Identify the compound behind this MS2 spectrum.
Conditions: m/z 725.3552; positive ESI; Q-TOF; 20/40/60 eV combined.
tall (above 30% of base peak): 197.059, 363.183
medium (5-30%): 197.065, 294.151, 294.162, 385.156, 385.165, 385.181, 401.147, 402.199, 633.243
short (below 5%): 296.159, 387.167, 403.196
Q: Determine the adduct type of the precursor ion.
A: [2M+H]+
Q: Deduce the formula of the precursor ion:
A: C42H45N8O4+
Q: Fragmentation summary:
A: 363.183 C21H23N4O2+, 294.151 C19H20NO2+, 197.059 C13H9O2+
Q: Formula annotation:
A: C21H22N4O2
Q: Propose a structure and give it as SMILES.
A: O=C(c1ccc(Oc2ccccc2)cc1)N1CCCC(Cn2ccnn2)C1
